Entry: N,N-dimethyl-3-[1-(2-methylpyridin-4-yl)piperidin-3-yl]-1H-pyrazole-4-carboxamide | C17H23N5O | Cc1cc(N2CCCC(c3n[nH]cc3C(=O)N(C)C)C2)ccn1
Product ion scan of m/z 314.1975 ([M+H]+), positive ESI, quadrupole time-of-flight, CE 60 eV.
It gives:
92.0503 233 C6H6N+
93.0580 825 C6H7N+
106.0657 303 C7H8N+
109.0767 508 C6H9N2+
121.0766 999 C7H9N2+
133.0765 507 C8H9N2+
135.0923 373 C8H11N2+
